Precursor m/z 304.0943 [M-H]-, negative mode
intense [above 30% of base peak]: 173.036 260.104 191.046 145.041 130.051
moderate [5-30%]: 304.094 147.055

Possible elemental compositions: C14H15N3O5 (+1.3 ppm), C10H19F3NO4P (+3.9 ppm), C12H20FN3OS2 (-5.3 ppm), C9H21F2N3O2S2 (-9.0 ppm); 46 CHNOPSFCl formulas within 10 ppm
Which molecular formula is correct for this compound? C14H15N3O5
Calculated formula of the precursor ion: C14H14N3O5-
Assign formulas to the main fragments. 260.104 C13H14N3O3-, 173.036 C9H5N2O2-, 145.041 C8H5N2O-
2D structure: O=C(O)C1COCCN1C(=O)Cn1c(=O)[nH]c2ccccc21
Which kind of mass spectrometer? Bruker timsTOF Pro 2
Energy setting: 20 eV
CCS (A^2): 170.5
